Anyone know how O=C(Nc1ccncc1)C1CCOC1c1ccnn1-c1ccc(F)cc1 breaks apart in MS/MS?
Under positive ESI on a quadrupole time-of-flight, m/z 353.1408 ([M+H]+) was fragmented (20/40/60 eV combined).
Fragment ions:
MEDIUM [5–30 %]: 95.0611, 233.1093 [C13H14FN2O+], 353.1418 [C19H18FN4O2+]
TALL [> 30 %]: 121.0407
CCS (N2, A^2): 182.1
